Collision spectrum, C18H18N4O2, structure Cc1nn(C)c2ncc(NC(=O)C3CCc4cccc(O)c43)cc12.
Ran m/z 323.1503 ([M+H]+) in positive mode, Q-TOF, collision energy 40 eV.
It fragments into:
mz = { 323.1507, 191.0932, 189.0773, 164.0966, 163.0982, 162.0905, 148.0764, 136.0873, 133.0653, 122.0715, 105.0703, 93.0454, 79.0548 };
intensity = { 13, 3, 6, 8, 81, 12, 7, 3, 100, 6, 29, 3, 2 };
ion = ["C18H19N4O2+", "C9H11N4O+", "C9H9N4O+", "", "C8H11N4+", "C10H12NO+", "C9H10NO+", "", "C9H9O+", "", "C8H9+", "", "C6H7+"]
